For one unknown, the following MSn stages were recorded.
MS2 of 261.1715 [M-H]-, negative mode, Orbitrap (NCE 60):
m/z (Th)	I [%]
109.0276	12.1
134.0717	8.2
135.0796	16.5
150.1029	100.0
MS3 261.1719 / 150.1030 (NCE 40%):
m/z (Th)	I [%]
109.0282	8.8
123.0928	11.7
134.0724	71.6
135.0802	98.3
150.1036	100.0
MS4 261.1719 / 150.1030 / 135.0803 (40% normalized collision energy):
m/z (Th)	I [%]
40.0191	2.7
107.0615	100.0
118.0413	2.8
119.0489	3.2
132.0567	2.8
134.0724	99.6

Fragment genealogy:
C14H21N4O-, minus C6H9NO gives C8H12N3-, minus CH3 gives C7H9N3-
Molecular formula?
C14H22N4O
Enter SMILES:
CC1CC(NC(=O)Nc2cnc(C(C)(C)C)nc2)C1
